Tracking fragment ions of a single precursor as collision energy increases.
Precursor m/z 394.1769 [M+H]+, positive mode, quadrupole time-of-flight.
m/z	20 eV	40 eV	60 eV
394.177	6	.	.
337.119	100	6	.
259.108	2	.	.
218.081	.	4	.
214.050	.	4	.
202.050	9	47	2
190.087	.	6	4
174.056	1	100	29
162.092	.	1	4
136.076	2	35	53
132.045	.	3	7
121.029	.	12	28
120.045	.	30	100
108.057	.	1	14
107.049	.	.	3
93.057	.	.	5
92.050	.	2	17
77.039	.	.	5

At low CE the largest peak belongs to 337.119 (C19H17N2O4+); by high CE, 120.045 (C7H6NO+) is largest.
What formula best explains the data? C22H23N3O4. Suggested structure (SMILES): COc1cccc(N2CC(C(=O)Nc3ccc(C(=O)NC4CC4)cc3)CC2=O)c1.
